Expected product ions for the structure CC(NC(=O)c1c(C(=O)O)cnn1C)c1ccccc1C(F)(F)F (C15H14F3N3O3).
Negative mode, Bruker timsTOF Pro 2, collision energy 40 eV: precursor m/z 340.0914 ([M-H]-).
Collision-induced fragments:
68.996: 0.047, 81.046: 0.369, 101.041: 0.021, 144.045: 0.249, 145.027: 1.000, 148.057: 0.174, 150.067: 0.122, 174.035: 0.043, 195.079: 0.035, 199.025: 0.095, 210.104: 0.096, 214.049: 0.023, 236.082: 0.028, 281.079: 0.048
